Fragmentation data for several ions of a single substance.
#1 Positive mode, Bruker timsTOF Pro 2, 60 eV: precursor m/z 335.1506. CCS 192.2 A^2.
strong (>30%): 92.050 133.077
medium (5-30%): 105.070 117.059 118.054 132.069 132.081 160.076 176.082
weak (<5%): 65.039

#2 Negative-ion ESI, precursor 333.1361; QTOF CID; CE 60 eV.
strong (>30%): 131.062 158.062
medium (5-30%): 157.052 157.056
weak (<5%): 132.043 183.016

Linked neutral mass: 334.1433 from 335.1506 as [M+H]+, 334.1434 from 333.1361 as [M-H]-
FORMULA: C19H18N4O2
FRAGMENTS: from the [M+H]+ precursor, 176.082 C9H10N3O+, 160.076 C10H10NO+, 133.077 C8H9N2+, 132.081 C9H10N+, 92.050 C6H6N+
SMILES: Cc1ccc2ncc(C(=O)NC(C)c3ccc4c(c3)CC(=O)N4)n2c1
